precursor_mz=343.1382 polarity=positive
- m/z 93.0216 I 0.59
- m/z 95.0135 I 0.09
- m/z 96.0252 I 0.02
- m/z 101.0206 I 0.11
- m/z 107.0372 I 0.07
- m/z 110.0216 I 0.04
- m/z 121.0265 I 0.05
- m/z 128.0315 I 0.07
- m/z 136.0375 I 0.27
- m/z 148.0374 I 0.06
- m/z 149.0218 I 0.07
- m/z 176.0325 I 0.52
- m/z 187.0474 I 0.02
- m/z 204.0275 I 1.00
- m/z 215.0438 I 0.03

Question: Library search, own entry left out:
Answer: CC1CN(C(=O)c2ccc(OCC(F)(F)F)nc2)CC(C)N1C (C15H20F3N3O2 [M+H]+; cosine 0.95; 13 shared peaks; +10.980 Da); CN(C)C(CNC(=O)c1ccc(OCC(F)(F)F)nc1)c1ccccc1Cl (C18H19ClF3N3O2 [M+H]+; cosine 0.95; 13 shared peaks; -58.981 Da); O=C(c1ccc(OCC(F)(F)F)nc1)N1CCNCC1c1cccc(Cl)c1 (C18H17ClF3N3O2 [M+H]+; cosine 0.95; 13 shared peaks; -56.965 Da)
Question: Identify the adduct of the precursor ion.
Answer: [M+H]+
Question: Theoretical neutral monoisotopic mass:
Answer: 342.1304
Question: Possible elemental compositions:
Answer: C15H17F3N4O2 (+1.6 ppm), C14H22ClF3N2O2 (-3.7 ppm), C12H21F3N4O2S (-8.2 ppm); 68 CHNOPSFCl formulas within 10 ppm
Question: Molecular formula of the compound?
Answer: C15H17F3N4O2
Question: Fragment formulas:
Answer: 204.0275 C8H5F3NO2+; 176.0325 C7H5F3NO+; 101.0206 C2H4F3O+
Question: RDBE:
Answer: 8
Question: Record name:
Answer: N-[1-(2-methylpropyl)-1H-pyrazol-4-yl]-6-(2,2,2-trifluoroethoxy)pyridine-3-carboxamide
Question: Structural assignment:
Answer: CC(C)Cn1cc(NC(=O)c2ccc(OCC(F)(F)F)nc2)cn1
Question: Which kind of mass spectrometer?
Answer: Bruker timsTOF Pro 2
Question: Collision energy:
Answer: 60 eV
Question: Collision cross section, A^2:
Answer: 188.8
